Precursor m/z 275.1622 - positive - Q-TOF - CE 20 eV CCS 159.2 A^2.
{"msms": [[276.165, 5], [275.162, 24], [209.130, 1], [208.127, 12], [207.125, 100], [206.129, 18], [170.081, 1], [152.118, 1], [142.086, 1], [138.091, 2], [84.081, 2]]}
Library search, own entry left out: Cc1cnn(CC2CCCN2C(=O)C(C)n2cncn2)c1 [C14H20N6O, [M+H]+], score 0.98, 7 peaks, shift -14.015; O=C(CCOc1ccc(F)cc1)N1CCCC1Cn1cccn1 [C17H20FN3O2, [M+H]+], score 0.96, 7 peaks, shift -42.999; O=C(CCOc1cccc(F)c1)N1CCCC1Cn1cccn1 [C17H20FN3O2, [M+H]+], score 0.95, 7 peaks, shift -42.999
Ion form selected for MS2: [M+H]+
So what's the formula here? C13H18N6O
What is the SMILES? CC(C(=O)N1CCCC1Cn1cccn1)n1cncn1
